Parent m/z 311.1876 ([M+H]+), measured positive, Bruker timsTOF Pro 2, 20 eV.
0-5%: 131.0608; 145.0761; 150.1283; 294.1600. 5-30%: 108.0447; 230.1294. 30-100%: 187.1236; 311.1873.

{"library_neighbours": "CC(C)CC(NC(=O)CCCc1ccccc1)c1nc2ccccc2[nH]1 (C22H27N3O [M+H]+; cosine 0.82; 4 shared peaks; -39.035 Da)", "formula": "C18H22N4O", "precursor_ion": "C18H23N4O+", "groups": "amide; benzene ring; imidazole", "smiles": "CC(C)CC(NC(=O)c1cccn1C)c1nc2ccccc2[nH]1"}
